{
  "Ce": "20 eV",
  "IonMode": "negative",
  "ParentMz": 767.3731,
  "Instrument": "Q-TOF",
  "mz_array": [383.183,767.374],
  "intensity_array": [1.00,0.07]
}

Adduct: [2M-H]-
Formula: C19H24N6O3
Fragments: 383.183 C19H23N6O3-
